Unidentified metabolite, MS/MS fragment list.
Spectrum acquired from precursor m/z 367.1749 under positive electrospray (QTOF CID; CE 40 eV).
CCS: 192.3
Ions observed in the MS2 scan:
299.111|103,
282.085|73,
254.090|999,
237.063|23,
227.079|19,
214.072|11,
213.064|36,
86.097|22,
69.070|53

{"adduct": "[M+H]+", "neutral_mass": "366.1667", "precursor_ion": "C18H22F3N4O+", "fragments": "299.111 C13H14F3N4O+; 282.085 C13H11F3N3O+; 254.090 C12H11F3N3+; 69.070 C5H9+", "formula": "C18H21F3N4O", "rdbe": "9", "groups": "amide; pyridine; pyrazole; trifluoromethyl", "smiles": "Cc1nn(-c2ccc(C(F)(F)F)cn2)c(C)c1CC(=O)NC(C)C1CC1"}
